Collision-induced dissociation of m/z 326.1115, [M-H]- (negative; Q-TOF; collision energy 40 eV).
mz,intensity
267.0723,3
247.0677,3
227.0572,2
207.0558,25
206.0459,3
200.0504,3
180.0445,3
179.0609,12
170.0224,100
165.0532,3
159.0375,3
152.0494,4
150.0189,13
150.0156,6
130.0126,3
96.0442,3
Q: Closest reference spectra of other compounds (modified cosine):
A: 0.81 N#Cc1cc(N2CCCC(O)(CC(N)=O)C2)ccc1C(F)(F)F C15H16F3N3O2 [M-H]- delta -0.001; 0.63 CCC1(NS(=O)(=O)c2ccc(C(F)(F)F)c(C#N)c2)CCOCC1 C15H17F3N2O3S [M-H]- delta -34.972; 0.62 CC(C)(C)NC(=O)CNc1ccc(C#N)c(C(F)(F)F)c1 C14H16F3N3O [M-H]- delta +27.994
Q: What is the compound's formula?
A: C15H16F3N3O2
Q: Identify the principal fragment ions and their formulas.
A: 179.0609 C12H7N2-, 170.0224 C8H3F3N-, 150.0156 C8H2F2N-
Q: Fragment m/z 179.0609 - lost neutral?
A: C3H8F3NO2
Q: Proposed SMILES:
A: N#Cc1ccc(N2CCCC(O)(CC(N)=O)C2)c(C(F)(F)F)c1
